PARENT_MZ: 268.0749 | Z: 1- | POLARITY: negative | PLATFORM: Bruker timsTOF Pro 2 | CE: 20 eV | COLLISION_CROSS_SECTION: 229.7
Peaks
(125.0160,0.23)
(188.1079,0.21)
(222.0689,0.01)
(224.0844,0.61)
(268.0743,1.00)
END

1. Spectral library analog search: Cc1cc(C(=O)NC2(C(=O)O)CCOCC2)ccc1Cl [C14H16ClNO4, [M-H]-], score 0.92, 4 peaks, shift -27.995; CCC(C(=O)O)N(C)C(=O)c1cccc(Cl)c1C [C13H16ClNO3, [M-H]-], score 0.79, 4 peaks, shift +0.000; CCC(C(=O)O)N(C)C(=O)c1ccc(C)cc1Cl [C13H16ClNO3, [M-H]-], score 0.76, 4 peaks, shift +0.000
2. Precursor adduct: [M-H]-
3. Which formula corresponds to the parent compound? C13H16ClNO3
4. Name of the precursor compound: (2R)-2-[(3-chloro-2-methylphenyl)formamido]-3-methylbutanoic acid
5. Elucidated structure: Cc1c(Cl)cccc1C(=O)NC(C(=O)O)C(C)C
